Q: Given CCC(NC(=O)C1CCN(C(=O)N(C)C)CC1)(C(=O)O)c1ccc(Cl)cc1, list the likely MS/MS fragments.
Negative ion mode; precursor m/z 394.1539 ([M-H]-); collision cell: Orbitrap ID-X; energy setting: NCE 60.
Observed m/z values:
Peak m/z	41.9981	54.0344	80.0500	87.0558	110.0606	155.1183	164.9979	182.0927
relative abundance	100	3	8	12	9	4	3	6
ion	CNO-	C3H4N-	C5H6N-	C3H7N2O-	C6H8NO-	C8H15N2O-	C8H4ClNO-	C8H12N3O2-
